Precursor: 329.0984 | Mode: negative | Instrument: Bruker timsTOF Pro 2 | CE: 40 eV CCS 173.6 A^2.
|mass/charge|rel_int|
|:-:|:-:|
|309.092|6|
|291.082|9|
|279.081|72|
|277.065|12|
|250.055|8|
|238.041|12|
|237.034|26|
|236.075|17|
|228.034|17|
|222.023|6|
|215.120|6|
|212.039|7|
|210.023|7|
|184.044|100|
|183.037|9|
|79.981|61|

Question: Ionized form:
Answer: [M-H]-
Question: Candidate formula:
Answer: C14H19FN2O4S
Question: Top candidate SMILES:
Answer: Cc1cc(S(N)(=O)=O)cc(C(=O)N2CC(F)CC2CO)c1C
Question: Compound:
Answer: 3-[(2S,4S)-4-fluoro-2-(hydroxymethyl)pyrrolidine-1-carbonyl]-4,5-dimethylbenzene-1-sulfonamide
